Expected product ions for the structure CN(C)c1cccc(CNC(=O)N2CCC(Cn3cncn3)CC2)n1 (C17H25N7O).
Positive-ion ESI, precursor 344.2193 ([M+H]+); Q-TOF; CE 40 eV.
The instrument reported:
-----
(135.092) 1000 C8H11N2+
(178.098) 482 C9H12N3O+
(106.066) 161 C7H8N+
(94.066) 72 C6H8N+
(193.109) 30 C9H13N4O+
-----
